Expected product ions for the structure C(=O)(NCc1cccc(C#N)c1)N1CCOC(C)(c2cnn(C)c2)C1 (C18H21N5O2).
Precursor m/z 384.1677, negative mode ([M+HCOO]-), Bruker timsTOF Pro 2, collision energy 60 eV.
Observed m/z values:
m/z:135.0790; rel:0.07
m/z:132.0537; rel:0.08
m/z:123.0921; rel:0.14; label:C7H11N2-
m/z:102.0353; rel:1.00; label:C7H4N-
m/z:96.0457; rel:0.86; label:C5H6NO-
m/z:81.0459; rel:0.12; label:C4H5N2-
m/z:81.0216; rel:0.23
m/z:65.9991; rel:0.29; label:C3NO-
CCS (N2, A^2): 190.9
